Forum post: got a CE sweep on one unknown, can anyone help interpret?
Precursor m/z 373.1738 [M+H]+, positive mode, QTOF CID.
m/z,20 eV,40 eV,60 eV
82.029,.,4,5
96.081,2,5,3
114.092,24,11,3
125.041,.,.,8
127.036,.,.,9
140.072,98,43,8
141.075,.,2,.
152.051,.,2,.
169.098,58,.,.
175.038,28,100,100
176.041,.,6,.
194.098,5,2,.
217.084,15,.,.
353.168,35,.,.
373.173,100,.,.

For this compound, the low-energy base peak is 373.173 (C18H24F3N2O3+) and the high-energy base peak is 175.038 (C8H6F3O+).
1. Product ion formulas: 353.168 C18H23F2N2O3+, 217.084 C11H12F3O+, 175.038 C8H6F3O+, 114.092 C6H12NO+
2. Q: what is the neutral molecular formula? C18H23F3N2O3
3. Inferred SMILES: CC(C)Oc1ccc(CNC(=O)N2CC3CCC(C2)O3)c(C(F)(F)F)c1
4. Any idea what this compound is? N-{[4-(propan-2-yloxy)-2-(trifluoromethyl)phenyl]methyl}-8-oxa-3-azabicyclo[3.2.1]octane-3-carboxamide
